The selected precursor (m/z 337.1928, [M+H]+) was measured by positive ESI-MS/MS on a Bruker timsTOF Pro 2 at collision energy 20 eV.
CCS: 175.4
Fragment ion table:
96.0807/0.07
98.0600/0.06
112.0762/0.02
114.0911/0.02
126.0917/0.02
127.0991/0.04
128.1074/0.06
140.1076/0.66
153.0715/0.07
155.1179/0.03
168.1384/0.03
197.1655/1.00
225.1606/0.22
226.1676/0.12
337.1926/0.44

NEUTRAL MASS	336.1849
PRECURSOR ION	C18H26FN2O3+
FRAGMENTS	226.1676 C12H22N2O2+; 197.1655 C11H21N2O+; 153.0715 C9H10FO+; 140.1076 C8H14NO+; 128.1074 C7H14NO+; 127.0991 C7H13NO+; 98.0600 C5H8NO+; 96.0807 C6H10N+
FORMULA	C18H25FN2O3
RDBE	7
GROUPS	amide; secondary amine; benzene ring; aryl fluoride
NAME	2-(4-fluorophenoxy)-2-methyl-1-{3-[(oxan-4-yl)amino]azetidin-1-yl}propan-1-one
SMILES	CC(C)(Oc1ccc(F)cc1)C(=O)N1CC(NC2CCOCC2)C1
